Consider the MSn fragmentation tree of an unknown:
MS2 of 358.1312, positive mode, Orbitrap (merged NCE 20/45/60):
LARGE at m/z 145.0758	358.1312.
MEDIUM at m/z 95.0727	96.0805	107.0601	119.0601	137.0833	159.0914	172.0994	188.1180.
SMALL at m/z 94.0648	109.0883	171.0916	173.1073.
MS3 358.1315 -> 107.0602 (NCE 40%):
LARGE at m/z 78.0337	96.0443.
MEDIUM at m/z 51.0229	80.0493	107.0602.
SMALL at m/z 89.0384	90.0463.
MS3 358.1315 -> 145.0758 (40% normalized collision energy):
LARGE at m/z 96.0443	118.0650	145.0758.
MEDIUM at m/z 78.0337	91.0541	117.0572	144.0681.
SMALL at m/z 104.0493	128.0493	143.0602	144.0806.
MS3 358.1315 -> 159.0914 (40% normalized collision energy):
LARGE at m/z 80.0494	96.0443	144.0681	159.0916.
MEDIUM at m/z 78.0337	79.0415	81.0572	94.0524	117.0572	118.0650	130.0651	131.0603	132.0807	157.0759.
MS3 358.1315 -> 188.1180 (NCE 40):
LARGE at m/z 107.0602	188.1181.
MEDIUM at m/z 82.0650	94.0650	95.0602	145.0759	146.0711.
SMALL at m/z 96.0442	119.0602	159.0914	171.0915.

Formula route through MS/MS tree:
C19H21ClN3O2+ -(C13H14ClNO2)-> C6H7N2+
C19H21ClN3O2+ -(C10H12ClNO2)-> C9H9N2+
C19H21ClN3O2+ -(C9H10ClNO2)-> C10H11N2+
C19H21ClN3O2+ -(C8H7ClO2)-> C11H14N3+
adduct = [M+H]+
formula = C19H20ClN3O2
smiles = O=C(COc1ccc(Cl)cc1)N1CCC2CN(c3ccccn3)CC21
